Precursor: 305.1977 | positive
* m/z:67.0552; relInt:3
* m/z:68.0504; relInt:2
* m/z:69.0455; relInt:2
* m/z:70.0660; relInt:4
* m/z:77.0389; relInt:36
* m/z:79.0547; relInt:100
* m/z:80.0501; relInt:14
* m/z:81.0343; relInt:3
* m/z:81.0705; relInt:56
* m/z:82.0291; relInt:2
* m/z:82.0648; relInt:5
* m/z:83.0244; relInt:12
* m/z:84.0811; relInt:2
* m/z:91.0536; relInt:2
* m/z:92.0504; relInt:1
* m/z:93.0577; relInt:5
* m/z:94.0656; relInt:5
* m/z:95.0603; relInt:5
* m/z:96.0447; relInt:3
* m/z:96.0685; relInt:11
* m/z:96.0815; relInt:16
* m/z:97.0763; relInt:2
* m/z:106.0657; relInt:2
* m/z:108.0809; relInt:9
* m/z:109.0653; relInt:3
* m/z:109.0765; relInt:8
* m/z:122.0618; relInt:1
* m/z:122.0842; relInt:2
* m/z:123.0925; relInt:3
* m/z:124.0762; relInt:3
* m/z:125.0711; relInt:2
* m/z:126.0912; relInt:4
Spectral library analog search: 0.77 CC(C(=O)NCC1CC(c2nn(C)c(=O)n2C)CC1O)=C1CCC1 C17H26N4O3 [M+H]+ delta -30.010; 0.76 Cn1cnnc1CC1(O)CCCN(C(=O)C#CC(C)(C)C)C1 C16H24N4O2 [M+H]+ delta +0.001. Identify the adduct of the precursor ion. [M+H]+. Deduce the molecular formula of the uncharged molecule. C16H24N4O2. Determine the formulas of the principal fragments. 81.0705 C6H9+, 79.0547 C6H7+, 77.0389 C6H5+. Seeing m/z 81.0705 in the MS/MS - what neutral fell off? C10H16N4O2. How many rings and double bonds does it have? 7. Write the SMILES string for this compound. Cc1noc(CC2CCCN(C(=O)NCC=CC3CC3)C2)n1. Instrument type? Bruker timsTOF Pro 2. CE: 60 eV. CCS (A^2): 178.9.
